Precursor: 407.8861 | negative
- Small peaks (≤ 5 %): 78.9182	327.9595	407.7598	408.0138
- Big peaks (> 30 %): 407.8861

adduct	[M-H]-
formula	C15H9Br2NO3
instrument	Orbitrap ID-X
collision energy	20% (normalized)
